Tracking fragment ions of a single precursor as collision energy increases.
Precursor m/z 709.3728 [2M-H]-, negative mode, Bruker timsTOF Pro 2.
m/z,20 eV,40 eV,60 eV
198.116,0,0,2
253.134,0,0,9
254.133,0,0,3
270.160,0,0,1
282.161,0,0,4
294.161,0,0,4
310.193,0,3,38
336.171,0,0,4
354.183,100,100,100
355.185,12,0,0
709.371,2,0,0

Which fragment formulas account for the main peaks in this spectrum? 354.183 C20H24N3O3-; 310.193 C19H24N3O-. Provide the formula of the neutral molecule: C20H25N3O3. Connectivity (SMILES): CCN(C(=O)c1ccc(-n2nc(C)c(CCC(=O)O)c2C)cc1)C1CC1.
